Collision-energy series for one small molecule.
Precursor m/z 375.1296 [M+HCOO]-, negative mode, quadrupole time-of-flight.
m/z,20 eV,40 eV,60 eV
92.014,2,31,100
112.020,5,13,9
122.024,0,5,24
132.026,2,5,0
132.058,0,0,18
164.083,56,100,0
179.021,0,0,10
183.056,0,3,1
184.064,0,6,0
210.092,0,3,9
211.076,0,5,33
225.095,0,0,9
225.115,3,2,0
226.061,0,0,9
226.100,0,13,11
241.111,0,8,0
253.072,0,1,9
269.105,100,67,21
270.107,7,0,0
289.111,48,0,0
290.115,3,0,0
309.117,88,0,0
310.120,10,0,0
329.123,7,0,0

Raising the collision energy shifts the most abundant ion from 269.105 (C14H13N4O2-) to 92.014 (C5H2NO-).
{"fragments": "309.117 C14H15F2N4O2-; 289.111 C14H14FN4O2-; 269.105 C14H13N4O2-; 164.083 C8H10N3O-; 122.024 C6H4NO2-; 112.020 C5H3FNO-; 92.014 C5H2NO-", "formula": "C14H17F3N4O2", "smiles": "CN(C)c1ccc(C(=O)N2CC(C(N)=O)C(C(F)(F)F)C2)cn1", "name": "(3S,4S)-1-[6-(dimethylamino)pyridine-3-carbonyl]-4-(trifluoromethyl)pyrrolidine-3-carboxamide"}
